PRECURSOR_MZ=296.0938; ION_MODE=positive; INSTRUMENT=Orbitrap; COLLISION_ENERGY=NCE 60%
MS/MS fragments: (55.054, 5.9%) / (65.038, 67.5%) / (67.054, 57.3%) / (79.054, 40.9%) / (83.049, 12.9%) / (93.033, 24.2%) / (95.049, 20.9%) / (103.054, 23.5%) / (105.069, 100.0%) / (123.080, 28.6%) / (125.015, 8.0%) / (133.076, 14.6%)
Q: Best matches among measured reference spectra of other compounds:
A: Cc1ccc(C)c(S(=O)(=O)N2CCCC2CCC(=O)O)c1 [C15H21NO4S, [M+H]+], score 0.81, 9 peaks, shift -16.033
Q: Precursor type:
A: [M+H]+
Q: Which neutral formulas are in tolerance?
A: C8H18N5O3PS (-0.9 ppm), C14H14FNO5 (+3.1 ppm), C14H17NO4S (-4.4 ppm), C8H16F3NO7 (-4.6 ppm); 20 CHNOPSFCl formulas within 5 ppm
Q: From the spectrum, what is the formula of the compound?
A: C14H17NO4S
Q: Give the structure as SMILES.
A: Cc1ccc(S(=O)(=O)NC2C=CC(C(=O)O)C2)cc1C
